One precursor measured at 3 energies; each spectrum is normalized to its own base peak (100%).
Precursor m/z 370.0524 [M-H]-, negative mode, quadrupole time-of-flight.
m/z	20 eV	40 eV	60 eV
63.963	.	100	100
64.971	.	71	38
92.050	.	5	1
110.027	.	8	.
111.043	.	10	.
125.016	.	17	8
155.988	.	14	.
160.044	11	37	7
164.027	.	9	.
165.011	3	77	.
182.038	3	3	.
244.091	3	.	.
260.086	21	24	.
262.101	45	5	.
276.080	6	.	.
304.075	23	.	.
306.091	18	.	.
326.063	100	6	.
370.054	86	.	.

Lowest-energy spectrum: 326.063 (C15H17ClNO3S-) on top. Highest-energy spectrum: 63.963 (O2S-) on top.
Fragments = 326.063 C15H17ClNO3S-, 306.091 C16H17ClNO3-, 304.075 C16H15ClNO3-, 262.101 C15H17ClNO-, 260.086 C15H15ClNO-, 165.011 C9H6ClO-, 160.044 C6H10NO2S-, 125.016 C7H6Cl-
Formula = C16H18ClNO5S
Smiles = O=C(O)C1CCS(=O)(=O)C12CN(C(=O)CCc1ccccc1Cl)C2
